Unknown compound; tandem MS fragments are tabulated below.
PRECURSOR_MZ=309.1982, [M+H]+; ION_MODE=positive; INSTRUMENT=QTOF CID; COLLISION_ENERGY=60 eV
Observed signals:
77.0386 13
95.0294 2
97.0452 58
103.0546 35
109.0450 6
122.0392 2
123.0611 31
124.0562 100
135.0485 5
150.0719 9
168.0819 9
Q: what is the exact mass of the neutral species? 308.1900. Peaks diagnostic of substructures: 109.0450 = fluorobenzyl; 77.0386 = phenyl. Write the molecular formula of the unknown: C17H25FN2O2. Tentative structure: CC1CCCCC1OCCNC(C(N)=O)c1ccc(F)cc1.
